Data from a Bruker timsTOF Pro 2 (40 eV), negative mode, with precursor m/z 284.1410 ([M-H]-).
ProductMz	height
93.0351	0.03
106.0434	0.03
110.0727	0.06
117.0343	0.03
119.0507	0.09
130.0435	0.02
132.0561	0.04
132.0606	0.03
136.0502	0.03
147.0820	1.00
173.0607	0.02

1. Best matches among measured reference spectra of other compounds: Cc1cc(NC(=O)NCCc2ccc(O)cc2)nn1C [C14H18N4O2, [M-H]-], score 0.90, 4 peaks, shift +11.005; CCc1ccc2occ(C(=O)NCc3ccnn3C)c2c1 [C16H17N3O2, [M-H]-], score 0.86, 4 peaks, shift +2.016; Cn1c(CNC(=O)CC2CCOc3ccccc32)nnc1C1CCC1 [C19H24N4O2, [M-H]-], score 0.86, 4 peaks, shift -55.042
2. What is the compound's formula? C16H19N3O2
3. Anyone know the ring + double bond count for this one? 9
4. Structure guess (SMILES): Cc1n[nH]c(C)c1NC(=O)CC1CCOc2ccccc21
